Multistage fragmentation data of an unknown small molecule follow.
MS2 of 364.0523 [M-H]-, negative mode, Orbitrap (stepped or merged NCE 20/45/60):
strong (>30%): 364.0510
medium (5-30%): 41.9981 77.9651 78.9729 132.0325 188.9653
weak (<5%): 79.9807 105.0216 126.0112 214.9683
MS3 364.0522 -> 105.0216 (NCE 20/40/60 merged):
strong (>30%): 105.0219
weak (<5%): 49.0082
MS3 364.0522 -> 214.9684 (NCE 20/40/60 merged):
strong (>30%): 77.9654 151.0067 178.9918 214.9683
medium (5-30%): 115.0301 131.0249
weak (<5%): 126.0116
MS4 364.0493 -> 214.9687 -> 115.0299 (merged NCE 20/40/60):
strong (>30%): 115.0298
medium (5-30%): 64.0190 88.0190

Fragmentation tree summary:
C16H15ClN3O3S- -(C9H11NO)-> C7H4ClN2O2S- -(ClHO2S)-> C7H3N2-
Identify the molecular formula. C16H16ClN3O3S. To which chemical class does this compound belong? Benzene and substituted derivatives / Benzenesulfonamides. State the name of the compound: Indapamide. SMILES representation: CC1Cc2ccccc2N1NC(=O)c1ccc(Cl)c(S(N)(=O)=O)c1.
